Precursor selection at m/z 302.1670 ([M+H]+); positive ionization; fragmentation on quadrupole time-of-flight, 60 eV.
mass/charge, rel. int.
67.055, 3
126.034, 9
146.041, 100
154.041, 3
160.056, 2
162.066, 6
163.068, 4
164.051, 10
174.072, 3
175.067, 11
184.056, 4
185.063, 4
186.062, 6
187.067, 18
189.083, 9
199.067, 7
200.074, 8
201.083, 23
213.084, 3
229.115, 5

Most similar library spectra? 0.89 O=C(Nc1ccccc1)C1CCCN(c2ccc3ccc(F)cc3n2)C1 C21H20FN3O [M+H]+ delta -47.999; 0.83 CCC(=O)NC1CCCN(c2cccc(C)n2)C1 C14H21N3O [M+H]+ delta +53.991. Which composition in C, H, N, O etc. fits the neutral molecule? C17H20FN3O. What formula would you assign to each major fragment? 201.083 C12H10FN2+, 187.067 C11H8FN2+, 175.067 C10H8FN2+, 146.041 C9H5FN+, 126.034 C9H4N+. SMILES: c12cc(F)ccc1ccc(N1CCCC(C(=O)NCC)C1)n2.
